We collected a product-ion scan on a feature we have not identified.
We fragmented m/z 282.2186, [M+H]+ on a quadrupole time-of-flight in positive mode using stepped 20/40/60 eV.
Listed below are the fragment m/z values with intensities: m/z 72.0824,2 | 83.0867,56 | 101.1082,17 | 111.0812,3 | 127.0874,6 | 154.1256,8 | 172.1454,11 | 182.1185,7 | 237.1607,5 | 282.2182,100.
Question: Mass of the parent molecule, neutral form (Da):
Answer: 281.2103
Question: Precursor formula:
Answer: C15H28N3O2+
Question: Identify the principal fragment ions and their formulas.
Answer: 182.1185 C10H16NO2+, 172.1454 C8H18N3O+, 154.1256 C9H16NO+, 101.1082 C5H13N2+, 83.0867 C6H11+
Question: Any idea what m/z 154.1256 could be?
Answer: C9H16NO+
Question: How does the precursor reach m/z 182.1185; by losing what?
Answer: C5H12N2
Question: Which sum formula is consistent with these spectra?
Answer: C15H27N3O2
Question: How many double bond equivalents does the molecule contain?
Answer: 4
Question: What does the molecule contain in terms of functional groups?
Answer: amide; lactam; tertiary amine
Question: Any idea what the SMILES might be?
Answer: CC1C(=O)N(CCN(C)C)CN1C(=O)C1(C)CCCC1
